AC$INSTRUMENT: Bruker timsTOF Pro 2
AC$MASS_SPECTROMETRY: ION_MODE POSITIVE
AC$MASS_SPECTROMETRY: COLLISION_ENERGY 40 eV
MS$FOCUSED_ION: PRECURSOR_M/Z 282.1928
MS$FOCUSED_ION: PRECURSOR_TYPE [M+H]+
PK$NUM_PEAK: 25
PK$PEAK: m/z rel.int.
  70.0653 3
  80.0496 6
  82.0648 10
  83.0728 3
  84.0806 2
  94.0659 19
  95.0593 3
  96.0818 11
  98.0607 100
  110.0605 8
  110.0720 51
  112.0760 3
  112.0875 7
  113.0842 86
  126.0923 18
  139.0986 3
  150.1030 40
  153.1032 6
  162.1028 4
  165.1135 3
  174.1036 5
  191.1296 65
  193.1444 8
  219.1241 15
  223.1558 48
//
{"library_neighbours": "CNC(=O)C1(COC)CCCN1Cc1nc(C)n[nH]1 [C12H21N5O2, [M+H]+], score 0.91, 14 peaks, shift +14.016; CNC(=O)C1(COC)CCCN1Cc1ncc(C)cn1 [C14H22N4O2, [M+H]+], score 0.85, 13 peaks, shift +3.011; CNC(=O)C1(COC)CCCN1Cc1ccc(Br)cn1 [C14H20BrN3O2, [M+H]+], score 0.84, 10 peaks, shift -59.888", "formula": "C13H23N5O2", "smiles": "CCc1nc(CN2CCCC2(COC)C(=O)NC)n[nH]1"}
